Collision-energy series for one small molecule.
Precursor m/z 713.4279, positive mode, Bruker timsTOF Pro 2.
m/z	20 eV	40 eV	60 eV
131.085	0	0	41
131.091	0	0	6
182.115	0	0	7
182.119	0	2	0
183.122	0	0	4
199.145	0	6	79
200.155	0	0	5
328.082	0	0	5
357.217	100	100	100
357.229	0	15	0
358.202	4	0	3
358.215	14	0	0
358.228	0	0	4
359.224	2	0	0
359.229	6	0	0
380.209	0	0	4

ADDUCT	[2M+H]+
FORMULA	C21H28N2O3
SMILES	C1(C2CCN(C(=O)Cc3ccc4c(c3)CCC4)CC2)OCCC1C(N)=O
